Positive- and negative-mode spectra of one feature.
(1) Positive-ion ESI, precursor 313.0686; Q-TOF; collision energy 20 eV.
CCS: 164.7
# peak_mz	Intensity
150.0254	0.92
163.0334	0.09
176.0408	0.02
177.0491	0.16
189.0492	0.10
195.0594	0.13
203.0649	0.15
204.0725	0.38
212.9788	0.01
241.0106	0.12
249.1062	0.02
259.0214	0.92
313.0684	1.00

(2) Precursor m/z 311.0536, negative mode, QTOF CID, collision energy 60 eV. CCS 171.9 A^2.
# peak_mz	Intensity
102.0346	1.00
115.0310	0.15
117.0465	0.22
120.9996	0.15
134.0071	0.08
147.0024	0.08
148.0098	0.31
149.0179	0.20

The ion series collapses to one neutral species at 312.0613 from 313.0686 as [M+H]+; 312.0609 from 311.0536 as [M-H]-.
What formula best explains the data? C13H16N2O3S2. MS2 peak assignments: from the [M-H]- precursor, 149.0179 C7H5N2S-; 148.0098 C7H4N2S-; 147.0024 C7H3N2S-; 134.0071 C7H4NS-. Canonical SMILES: S(=O)(=O)(CCOCC1CC1)Nc1nsc2ccccc12.
